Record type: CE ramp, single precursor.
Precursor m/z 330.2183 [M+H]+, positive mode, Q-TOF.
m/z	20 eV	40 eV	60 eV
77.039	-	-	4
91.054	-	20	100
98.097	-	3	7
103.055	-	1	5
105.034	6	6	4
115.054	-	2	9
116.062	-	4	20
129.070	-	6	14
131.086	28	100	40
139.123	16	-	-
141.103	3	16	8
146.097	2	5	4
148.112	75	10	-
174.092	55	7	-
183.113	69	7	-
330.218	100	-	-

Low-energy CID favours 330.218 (C19H28N3O2+), whereas high-energy CID favours 91.054 (C7H7+).
Question: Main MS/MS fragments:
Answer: 183.113 C9H15N2O2+; 174.092 C11H12NO+; 148.112 C10H14N+; 141.103 C7H13N2O+; 139.123 C8H15N2+; 131.086 C10H11+; 129.070 C10H9+; 116.062 C9H8+
Question: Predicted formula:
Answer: C19H27N3O2
Question: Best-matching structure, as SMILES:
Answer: CC(=O)N1CCC(CNC(=O)N2CCC(c3ccccc3)C2)CC1
